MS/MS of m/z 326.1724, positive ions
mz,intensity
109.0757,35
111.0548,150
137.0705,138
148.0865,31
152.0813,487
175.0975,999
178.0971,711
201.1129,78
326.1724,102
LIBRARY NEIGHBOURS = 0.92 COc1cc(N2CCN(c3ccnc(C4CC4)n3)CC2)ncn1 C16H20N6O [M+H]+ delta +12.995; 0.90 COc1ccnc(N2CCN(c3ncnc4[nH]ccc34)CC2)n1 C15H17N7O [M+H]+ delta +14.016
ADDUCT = [M+H]+
FORMULA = C16H19N7O
FRAGMENTS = 178.0971 C9H12N3O+, 175.0975 C9H11N4+, 152.0813 C7H10N3O+, 137.0705 C7H9N2O+, 111.0548 C5H7N2O+
SMILES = COc1cc(N2CCN(c3ncnc4cc(C)[nH]c34)CC2)ncn1
INSTRUMENT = Orbitrap ID-X
COLLISION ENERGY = NCE 45
